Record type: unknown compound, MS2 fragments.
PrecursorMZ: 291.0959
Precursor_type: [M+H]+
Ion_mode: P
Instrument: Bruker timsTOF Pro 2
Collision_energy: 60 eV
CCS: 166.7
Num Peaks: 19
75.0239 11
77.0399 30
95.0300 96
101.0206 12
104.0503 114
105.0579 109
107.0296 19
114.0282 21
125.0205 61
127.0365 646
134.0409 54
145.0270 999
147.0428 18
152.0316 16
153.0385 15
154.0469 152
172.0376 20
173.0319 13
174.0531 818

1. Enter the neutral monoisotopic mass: 290.0878
2. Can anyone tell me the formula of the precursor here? C12H14F3N2O3+
3. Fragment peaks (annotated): 174.0531 C8H7F3N+, 145.0270 C7H4F3+
4. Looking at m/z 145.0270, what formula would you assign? C7H4F3+
5. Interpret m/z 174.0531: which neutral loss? C4H7NO3
6. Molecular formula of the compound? C12H13F3N2O3
7. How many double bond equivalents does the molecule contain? 6
8. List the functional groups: ester, amide, methoxy, aniline nitrogen, benzene ring, trifluoromethyl
9. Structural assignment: C(=O)(CNc1cccc(C(F)(F)F)c1)NCC(=O)OC
